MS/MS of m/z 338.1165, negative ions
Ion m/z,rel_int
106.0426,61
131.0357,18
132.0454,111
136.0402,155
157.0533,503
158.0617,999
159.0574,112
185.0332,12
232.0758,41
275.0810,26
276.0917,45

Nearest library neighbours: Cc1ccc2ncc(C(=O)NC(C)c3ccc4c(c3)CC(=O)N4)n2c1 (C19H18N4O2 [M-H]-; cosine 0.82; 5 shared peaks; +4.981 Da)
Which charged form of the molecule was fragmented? [M-H]-
Predicted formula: C18H17N3O4
What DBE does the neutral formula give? 12
Structure, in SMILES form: Cc1cc([N+](=O)[O-])ccc1C(=O)NC(C)c1ccc2c(c1)CC(=O)N2
Compound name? 2-methyl-4-nitro-N-[1-(2-oxo-2,3-dihydro-1H-indol-5-yl)ethyl]benzamide
Which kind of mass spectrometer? Bruker timsTOF Pro 2
Energy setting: 60 eV
CCS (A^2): 186.0
